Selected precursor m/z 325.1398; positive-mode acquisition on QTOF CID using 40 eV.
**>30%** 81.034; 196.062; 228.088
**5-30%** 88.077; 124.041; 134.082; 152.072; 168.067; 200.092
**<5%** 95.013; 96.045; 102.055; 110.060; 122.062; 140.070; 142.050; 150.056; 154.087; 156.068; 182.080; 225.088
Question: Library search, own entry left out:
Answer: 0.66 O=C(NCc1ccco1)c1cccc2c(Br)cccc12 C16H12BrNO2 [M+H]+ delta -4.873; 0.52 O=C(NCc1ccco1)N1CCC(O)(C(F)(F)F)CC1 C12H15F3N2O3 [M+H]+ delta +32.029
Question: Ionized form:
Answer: [M+H]+
Question: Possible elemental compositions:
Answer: C15H20N2O6 (+1.2 ppm), C8H17F5N6O2 (-2.4 ppm), C24H17F (+3.4 ppm), C19H20N2OS (+8.9 ppm); 49 CHNOPSFCl formulas within 10 ppm
Question: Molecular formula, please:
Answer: C15H20N2O6
Question: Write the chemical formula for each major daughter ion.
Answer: 228.088 C10H14NO5+; 196.062 C9H10NO4+; 168.067 C8H10NO3+; 152.072 C8H10NO2+; 134.082 C5H12NO3+; 124.041 C6H6NO2+; 88.077 C4H10NO+; 81.034 C5H5O+
Question: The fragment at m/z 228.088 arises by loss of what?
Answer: C5H7NO
Question: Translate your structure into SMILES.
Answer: COCCN(CC(=O)O)C(=O)C1CC(=O)N(Cc2ccco2)C1
